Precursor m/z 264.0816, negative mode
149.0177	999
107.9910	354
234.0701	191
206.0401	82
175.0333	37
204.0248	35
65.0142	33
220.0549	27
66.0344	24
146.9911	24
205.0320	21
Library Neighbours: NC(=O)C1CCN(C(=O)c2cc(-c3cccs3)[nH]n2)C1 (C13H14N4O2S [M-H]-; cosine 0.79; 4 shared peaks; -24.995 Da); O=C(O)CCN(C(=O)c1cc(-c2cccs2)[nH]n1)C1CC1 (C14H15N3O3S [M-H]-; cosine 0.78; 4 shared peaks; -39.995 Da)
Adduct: [M-H]-
Candidate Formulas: C6H14F3N3O5 (+1.2 ppm), C12H15N3O2S (+1.4 ppm), C7H16ClN7S (+4.7 ppm); 22 CHNOPSFCl formulas within 10 ppm
Formula: C12H15N3O2S
Fragments: 234.0701 C11H12N3OS-, 206.0401 C9H8N3OS-, 204.0248 C9H6N3OS-, 149.0177 C7H5N2S-, 65.0142 C3HN2-
Neutral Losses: CH2O (formaldehyde) to 234.0701
Smiles: CCN(CCO)C(=O)c1cc(-c2cccs2)n[nH]1
Instrument: Bruker timsTOF Pro 2
Collision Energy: 40 eV
